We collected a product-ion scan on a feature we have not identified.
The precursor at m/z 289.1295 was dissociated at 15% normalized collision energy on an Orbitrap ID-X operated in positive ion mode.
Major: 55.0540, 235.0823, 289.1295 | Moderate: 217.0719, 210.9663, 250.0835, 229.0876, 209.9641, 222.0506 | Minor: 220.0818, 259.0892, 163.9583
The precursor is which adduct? [M+H]+. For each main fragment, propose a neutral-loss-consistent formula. 235.0823 C10H11N4O3+; 217.0719 C10H9N4O2+; 55.0540 C4H7+. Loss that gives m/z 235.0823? C4H6. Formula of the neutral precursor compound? C14H16N4O3. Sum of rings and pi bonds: 9. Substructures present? amide, pyridine, pyrimidine. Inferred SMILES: CN(CC1CC1)C(=O)c1ccc2c(=O)[nH]c(=O)n(C)c2n1.
